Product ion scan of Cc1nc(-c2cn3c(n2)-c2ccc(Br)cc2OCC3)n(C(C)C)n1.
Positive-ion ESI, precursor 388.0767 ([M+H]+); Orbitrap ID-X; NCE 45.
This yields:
- over 30%: 346.0294
- 5 to 30%: 266.1035,291.0129
- up to 5%: 238.1080,318.0244
